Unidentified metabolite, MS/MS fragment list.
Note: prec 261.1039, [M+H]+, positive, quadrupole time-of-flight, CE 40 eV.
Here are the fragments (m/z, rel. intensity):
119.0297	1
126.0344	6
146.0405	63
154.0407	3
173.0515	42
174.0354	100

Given [M+H]+, one obtains M = 261.1039 - 1.0073 = 260.0966 Da.
10 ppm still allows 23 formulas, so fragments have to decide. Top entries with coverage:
C14H13FN2O2 +2.0 ppm, 100%
C6H17FN4O4S +4.5 ppm, 95%
C9H14ClFN6 +5.3 ppm, 66%
C7H10F2N8O +7.9 ppm, 100%
C9H16N4O3S +8.9 ppm, 95%
Explained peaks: C14H13FN2O2 ties C7H10F2N8O. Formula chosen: C14H13FN2O2 (+2.0 ppm, RDBE 9).
Product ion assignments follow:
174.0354 C10H5FNO+, loss of C4H9NO
173.0515 C10H6FN2+, loss of C4H8O2
146.0405 C9H5FN+, loss of C5H9NO2
Parts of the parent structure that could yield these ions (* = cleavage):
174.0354 *C(=O)c1cc(F)cc2cccnc12
146.0405 *c1cc(F)cc2cccnc12
Final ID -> O=C(NC1CCOC1)c1cc(F)cc2cccnc12 | C14H13FN2O2
